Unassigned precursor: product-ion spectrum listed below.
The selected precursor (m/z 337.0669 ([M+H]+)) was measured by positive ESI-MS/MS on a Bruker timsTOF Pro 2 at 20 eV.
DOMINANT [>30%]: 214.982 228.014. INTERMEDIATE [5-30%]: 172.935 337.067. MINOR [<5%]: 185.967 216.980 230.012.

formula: C14H17BrN4O
smiles: Cc1cccnc1N(C)C(=O)c1nn(C(C)C)cc1Br
